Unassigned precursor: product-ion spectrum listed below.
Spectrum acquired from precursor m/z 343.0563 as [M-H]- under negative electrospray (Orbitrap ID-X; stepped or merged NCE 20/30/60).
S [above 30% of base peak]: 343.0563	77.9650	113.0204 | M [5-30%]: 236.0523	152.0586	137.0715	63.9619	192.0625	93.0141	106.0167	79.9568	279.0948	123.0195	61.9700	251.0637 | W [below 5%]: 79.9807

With [M-H]- as the ion type, we get M = 343.0563 + 1.0073 = 344.0636.
Note: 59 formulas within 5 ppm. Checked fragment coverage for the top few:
C9H15ClF2N6O2S +0.6 ppm, 95%
C8H15F2N6O3PS +1.1 ppm, 98%
C14H14F2N2O4S -1.9 ppm, 100%
C9H17FN4O5S2 +3.3 ppm, 98%
Scoring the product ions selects C14H14F2N2O4S (mass error -1.9 ppm, RDBE 8).
Fragment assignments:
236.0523 C12H8F2NO2-, loss of C2H5NO2S
152.0586 C7H8N2O2-, loss of C7H5F2O2S
137.0715 C7H9N2O-, loss of C7H4F2O3S
113.0204 C6H3F2-, loss of C8H10N2O4S
77.9650 NO2S-, loss of C14H13F2NO2
The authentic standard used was 3,5-DIFLUOROBENZYL 2-ETHYL-5-METHYL-2H-1,2,6-THIADIAZINE-4-CARBOXYLATE 1,1-DIOXIDE, C14H14F2N2O4S, SMILES CCN1C=C(C(=O)OCc2cc(F)cc(F)c2)C(C)=NS1(=O)=O.
